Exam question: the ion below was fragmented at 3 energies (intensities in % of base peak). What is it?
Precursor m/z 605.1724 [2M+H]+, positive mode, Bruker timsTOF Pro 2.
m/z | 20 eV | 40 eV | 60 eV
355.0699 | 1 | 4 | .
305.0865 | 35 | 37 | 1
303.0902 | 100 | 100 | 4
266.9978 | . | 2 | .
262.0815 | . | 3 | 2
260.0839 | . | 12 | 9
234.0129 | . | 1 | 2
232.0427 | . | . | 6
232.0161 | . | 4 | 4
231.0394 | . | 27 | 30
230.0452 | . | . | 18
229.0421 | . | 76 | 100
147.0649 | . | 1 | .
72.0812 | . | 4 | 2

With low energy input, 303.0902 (C16H16ClN2O2+) is the prominent product ion; with high energy input, 229.0421 (C14H10ClO+) is.
From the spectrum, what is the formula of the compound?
C16H15ClN2O2
Putative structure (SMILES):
c1cccc2c3c(cc(Cl)c12)C1CC(C)(O3)N(C)C(=O)N1
